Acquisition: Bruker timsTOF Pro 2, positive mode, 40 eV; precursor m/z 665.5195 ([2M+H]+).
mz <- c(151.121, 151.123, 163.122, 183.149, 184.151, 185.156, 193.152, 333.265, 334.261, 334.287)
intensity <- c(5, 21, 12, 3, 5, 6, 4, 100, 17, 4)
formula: C19H32N4O
fragments: 333.265 C19H33N4O+; 163.122 C10H15N2+; 151.123 C9H15N2+
smiles: CC1CC(C)CN(C(=O)CN2CCc3c(nc(C(C)C)n3C)C2)C1
